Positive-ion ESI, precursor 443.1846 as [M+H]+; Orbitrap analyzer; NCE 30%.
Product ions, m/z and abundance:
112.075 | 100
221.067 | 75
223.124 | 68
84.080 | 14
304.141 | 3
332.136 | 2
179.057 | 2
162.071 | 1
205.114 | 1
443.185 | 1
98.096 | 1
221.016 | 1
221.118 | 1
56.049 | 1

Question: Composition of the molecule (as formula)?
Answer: C21H23FN6O4
Question: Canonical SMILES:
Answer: Cn1c(=O)[nH]c(=O)c2[nH]c(CCC(=O)N3CCC(C(=O)Nc4cccc(F)c4)CC3)nc21
